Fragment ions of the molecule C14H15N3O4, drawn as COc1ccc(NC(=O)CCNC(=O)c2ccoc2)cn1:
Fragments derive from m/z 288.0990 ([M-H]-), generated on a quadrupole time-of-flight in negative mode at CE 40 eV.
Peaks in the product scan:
    108.0335: 1000 "C5H4N2O-"
    135.0205: 275 "C6H3N2O2-"
    162.0437: 160 "C8H6N2O2-"
    123.0564: 147 "C6H7N2O-"
CCS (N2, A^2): 169.7
